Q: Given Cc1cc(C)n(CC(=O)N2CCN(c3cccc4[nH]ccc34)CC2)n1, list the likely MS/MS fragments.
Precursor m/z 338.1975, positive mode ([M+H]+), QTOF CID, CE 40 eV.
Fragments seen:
    ProductMz    norm. int.           ion
-----------------------------------------
     212.1185            56     C13H14N3+
     202.1342           156     C12H16N3+
     180.1134            74     C9H14N3O+
     171.0921            60     C11H11N2+
     159.0923           217     C10H11N2+
     157.0763            73      C10H9N2+
     137.0715           158      C7H9N2O+
     109.0763          1000       C6H9N2+
CCS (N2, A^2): 183.1
